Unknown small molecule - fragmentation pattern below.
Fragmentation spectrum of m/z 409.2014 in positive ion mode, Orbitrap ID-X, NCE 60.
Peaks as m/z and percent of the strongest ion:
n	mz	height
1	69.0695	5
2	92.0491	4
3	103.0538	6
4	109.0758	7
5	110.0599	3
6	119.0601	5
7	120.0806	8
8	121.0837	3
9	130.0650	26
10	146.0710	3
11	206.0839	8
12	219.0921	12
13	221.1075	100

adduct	[M+H]+
formula	C26H24N4O
groups	amide; benzene ring; indole; imidazole
smiles	O=C(CCn1ccc2ccccc21)NC(Cc1ccccc1)c1nc2ccccc2[nH]1
